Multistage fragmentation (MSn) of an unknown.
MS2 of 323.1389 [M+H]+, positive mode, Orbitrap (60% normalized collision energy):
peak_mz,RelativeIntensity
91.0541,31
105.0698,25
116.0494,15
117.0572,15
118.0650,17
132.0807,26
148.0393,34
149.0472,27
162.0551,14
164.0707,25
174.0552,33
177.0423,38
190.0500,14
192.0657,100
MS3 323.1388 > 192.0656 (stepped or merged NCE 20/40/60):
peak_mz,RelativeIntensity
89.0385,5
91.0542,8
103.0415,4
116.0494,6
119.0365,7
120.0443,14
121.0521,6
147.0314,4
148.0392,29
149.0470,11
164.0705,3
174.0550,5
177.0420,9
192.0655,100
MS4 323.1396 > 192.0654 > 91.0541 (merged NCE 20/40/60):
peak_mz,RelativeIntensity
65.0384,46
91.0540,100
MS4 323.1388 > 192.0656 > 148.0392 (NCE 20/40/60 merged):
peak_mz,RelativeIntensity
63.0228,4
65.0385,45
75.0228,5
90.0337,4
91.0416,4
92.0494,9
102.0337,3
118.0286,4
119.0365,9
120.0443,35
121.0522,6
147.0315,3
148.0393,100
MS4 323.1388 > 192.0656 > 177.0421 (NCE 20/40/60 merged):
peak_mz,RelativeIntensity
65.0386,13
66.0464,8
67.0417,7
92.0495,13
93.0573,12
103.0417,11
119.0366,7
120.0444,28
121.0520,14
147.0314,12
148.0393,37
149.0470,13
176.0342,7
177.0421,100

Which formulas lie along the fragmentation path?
C19H19N2O3+ -(C9H9N)-> C10H10NO3+ -(C3H3NO3)-> C7H7+
C19H19N2O3+ -(C9H9N)-> C10H10NO3+ -(C2H4O)-> C8H6NO2+
C19H19N2O3+ -(C9H9N)-> C10H10NO3+ -(CH3)-> C9H7NO3+
1. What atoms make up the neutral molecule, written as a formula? C19H18N2O3
2. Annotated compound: 6,7-dimethoxy-2-(4-methylphenyl)-3,3a-dihydro-8H-pyrazolo[5,1-a]isoindol-8-one
3. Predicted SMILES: COc1ccc2c(c1OC)C(=O)N1N=C(c3ccc(C)cc3)CC21
